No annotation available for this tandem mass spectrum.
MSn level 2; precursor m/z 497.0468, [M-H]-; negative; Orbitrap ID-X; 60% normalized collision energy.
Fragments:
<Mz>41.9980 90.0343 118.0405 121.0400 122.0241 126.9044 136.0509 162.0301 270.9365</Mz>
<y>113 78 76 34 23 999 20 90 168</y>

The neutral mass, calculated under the [M-H]- assumption, is 497.0468 + 1.0073 = 498.0541 Da.
Allowing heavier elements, C22H19IN4O2 fits at -2.4 ppm (RDBE 15).
Product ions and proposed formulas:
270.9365 C8H4IN2O-, loss of C14H14N2O
162.0301 C7H4N3O2-, loss of C15H14IN
126.9044 I-, loss of C22H18N4O2; iodide
121.0400 C6H5N2O-, loss of C16H13IN2O
118.0405 C6H4N3-, loss of C16H14INO2
90.0343 C6H4N-, loss of C16H14IN3O2
41.9980 CNO-, loss of C21H18IN3O; cyanate
Fragment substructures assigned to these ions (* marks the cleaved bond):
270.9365 *C1Nc2ccc(I)cc2C(=O)N1*
162.0301 *C(=O)N(*)NC(=O)c1ccncc1
121.0400 *NC(=O)c1ccncc1
Verdict: N1(NC(=O)c2ccncc2)C(=O)c2cc(I)ccc2NC1c1ccc(C)cc1C (formula C22H19IN4O2).
